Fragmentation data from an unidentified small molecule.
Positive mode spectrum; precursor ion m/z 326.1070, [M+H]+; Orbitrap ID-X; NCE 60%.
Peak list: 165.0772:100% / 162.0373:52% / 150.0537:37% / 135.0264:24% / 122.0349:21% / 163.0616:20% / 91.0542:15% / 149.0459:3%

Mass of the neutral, [M+H]+ basis: 326.1070 - 1.0073 = 325.0997 Da
Neutral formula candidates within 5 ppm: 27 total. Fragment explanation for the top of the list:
C16H15N5OS 0.0 ppm, 100%
C10H14F3N5O4 -0.2 ppm, 83%
C13H16FN5O2S -3.5 ppm, 100%
Parsimony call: C16H15N5OS (0.0 ppm, RDBE 12) beats C13H16FN5O2S, which covers the fragments equally but needs more heteroatom kinds.
Taking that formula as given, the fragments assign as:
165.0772 C7H9N4O+, loss of C9H7NS
163.0616 C7H7N4O+, loss of C9H9NS
162.0373 C9H8NS+, loss of C7H8N4O
150.0537 C6H6N4O+, loss of C10H10NS
122.0349 C5H4N3O+, loss of C11H12N2S
Pieces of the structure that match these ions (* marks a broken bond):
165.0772 *C(=O)Nc1cnc(N(C)C)nc1
163.0616 *C(=O)Nc1cnc(N(C)C)nc1
162.0373 *c1nc(-c2ccccc2)cs1
122.0349 *C(=O)Nc1cnc(*)nc1
The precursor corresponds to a C16H15N5OS species with structure CN(C)c1ncc(NC(=O)c2nc(-c3ccccc3)cs2)cn1.
